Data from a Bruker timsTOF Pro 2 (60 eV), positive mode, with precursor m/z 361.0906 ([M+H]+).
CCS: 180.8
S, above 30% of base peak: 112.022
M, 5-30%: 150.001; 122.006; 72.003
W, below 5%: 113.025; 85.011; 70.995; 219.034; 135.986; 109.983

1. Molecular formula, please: C15H16N6OS2
2. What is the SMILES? Cc1csc(CN(C)Cc2nnc3n(C)c(=O)c4sccc4n23)n1
